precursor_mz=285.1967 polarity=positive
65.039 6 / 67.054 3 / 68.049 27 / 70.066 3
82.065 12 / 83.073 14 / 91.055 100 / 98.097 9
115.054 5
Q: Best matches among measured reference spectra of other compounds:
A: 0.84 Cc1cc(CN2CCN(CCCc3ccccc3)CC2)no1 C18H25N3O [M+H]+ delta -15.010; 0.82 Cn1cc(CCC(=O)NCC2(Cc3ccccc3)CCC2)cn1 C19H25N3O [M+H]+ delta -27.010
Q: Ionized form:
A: [M+H-H2O]+
Q: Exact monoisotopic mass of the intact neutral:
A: 302.1994
Q: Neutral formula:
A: C18H26N2O2
Q: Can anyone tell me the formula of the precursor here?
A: C18H25N2O+
Q: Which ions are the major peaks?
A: 115.054 C9H7+, 98.097 C6H12N+, 91.055 C7H7+, 83.073 C5H9N+, 82.065 C5H8N+, 68.049 C4H6N+, 67.054 C5H7+, 65.039 C5H5+
Q: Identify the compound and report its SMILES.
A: CN(CC(O)C1CC1)C(=O)NCC1(c2ccccc2)CCC1
Q: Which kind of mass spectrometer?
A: Bruker timsTOF Pro 2
Q: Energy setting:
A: 60 eV
Q: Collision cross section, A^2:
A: 168.3
